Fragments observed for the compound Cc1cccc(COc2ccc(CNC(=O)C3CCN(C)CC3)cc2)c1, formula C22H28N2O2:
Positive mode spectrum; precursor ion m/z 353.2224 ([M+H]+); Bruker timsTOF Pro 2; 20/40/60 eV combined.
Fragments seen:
353.2227:57[C22H29N2O2+] 211.1119:5[C15H15O+] 126.0920:61[C7H12NO+] 108.0813:6[C7H10N+] 105.0705:100[C8H9+] 103.0548:5[C8H7+] 98.0970:9[C6H12N+] 93.0577:2[C6H7N+] 79.0544:6[C6H7+] 77.0387:6[C6H5+]
CCS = 196.7
